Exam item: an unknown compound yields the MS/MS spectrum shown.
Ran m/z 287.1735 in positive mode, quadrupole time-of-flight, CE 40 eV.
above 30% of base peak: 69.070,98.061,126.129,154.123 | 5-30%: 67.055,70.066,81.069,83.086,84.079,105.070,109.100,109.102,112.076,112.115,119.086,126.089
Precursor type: [M+Na]+
What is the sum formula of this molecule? C15H24N2O2
Inferred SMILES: CCC1CCCCCN1C(=O)c1cc(C(C)C)on1
